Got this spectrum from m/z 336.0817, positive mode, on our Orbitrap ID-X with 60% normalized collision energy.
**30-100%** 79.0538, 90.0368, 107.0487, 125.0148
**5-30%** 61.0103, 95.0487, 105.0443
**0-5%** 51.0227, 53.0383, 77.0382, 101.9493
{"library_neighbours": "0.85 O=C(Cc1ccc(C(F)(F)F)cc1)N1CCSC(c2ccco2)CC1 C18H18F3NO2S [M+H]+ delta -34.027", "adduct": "[M+H]+", "candidate_formulas": "C15H11F6NO (-0.2 ppm), C17H18ClNO2S (-0.8 ppm), C11H17ClF3NO5 (-0.9 ppm), C15H14FN3O3S (+1.3 ppm), C12H13ClF3N5O (-4.9 ppm); 42 CHNOPSFCl formulas within 5 ppm", "formula": "C17H18ClNO2S", "precursor_ion": "C17H19ClNO2S+", "fragments": "125.0148 C7H6Cl+; 107.0487 C7H7O+; 95.0487 C6H7O+; 90.0368 C3H8NS+; 79.0538 C6H7+", "diagnostic_ions": "125.0148 = chlorobenzyl; 77.0382 = phenyl", "smiles": "O=C(Cc1ccccc1Cl)N1CCSC(c2ccco2)CC1"}
